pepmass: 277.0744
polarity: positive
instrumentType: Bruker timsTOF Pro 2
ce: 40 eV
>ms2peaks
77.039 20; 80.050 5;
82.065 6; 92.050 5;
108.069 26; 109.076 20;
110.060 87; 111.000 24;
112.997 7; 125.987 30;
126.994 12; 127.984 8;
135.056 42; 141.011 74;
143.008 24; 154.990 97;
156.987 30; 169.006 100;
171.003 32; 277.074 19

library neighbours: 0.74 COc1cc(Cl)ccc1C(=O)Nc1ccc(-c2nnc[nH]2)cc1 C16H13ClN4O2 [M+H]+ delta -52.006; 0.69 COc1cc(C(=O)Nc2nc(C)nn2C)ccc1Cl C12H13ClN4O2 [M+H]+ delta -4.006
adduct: [M+H]+
neutral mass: 276.0666
formula: C14H13ClN2O2
fragments: 169.006 C8H6ClO2+; 154.990 C7H4ClO2+; 141.011 C7H6ClO+; 135.056 C7H7N2O+; 125.987 C6H3ClO+
groups: amide, methoxy, benzene ring, pyridine, aryl chloride
smiles: COc1cc(Cl)cc(C(=O)Nc2cncc(C)c2)c1
name: 3-chloro-5-methoxy-N-(5-methylpyridin-3-yl)benzamide
